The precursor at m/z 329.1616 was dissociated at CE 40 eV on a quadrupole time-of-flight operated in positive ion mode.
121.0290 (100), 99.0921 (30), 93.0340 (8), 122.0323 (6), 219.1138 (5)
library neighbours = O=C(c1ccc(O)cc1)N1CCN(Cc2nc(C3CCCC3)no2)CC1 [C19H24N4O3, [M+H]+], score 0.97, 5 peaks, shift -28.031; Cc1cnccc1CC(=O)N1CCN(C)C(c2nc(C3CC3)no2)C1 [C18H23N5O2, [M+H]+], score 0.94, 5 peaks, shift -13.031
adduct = [M+H]+
candidate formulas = C17H20N4O3 (+2.4 ppm), C15H22F2N4S (+3.0 ppm), C13H28O7S (-3.8 ppm), C17H28O2S2 (+3.8 ppm), C10H17FN10O2 (+7.1 ppm); 44 CHNOPSFCl formulas within 10 ppm
formula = C17H20N4O3
smiles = C1CN(Cc2nc(C3CC3)no2)CCN1C(=O)c1ccc(O)cc1
